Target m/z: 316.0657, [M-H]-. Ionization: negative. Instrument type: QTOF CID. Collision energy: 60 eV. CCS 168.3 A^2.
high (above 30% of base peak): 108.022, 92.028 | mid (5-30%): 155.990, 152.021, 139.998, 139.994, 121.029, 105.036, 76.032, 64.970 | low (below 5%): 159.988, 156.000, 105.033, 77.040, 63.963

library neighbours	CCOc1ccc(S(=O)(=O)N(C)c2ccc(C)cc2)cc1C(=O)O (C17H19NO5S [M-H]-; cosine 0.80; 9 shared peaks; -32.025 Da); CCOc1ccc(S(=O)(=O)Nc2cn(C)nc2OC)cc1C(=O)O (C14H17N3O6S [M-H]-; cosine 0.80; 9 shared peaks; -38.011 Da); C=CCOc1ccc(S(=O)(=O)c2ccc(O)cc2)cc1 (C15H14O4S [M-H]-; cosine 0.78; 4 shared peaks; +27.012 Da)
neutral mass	317.0733
formula	C13H16FNO5S
fragments	139.994 C6H4O2S-, 121.029 C7H5O2-, 108.022 C6H4O2-, 76.032 C6H4-, 64.970 HO2S-
smiles	CCOc1ccc(S(=O)(=O)N2CCC(F)C2)cc1C(=O)O
